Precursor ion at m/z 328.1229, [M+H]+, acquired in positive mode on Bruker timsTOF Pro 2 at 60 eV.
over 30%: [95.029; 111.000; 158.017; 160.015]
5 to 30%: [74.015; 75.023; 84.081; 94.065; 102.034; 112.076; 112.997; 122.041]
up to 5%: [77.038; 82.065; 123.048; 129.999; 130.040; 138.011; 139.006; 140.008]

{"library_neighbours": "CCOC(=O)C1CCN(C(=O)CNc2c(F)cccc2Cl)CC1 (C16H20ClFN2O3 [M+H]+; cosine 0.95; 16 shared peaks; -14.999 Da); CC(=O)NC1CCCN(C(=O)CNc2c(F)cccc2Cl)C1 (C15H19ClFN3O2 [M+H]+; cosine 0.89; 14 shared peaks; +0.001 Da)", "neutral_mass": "327.1150", "candidate_formulas": "C15H19ClFN3O2 (+2.0 ppm), C14H22N3O2PS (-4.3 ppm), C10H20Cl2FN7 (+4.6 ppm), C8H13F4N9O (-7.0 ppm); 48 CHNOPSFCl formulas within 10 ppm", "formula": "C15H19ClFN3O2", "fragments": "158.017 C7H6ClFN+, 112.076 C6H10NO+, 111.000 C6H4Cl+, 102.034 C7H4N+, 95.029 C6H4F+, 94.065 C6H8N+, 84.081 C5H10N+, 75.023 C6H3+", "groups": "amide, aniline nitrogen, benzene ring, piperidine, aryl fluoride, aryl chloride", "smiles": "CNC(=O)C1CCN(C(=O)CNc2c(F)cccc2Cl)CC1"}
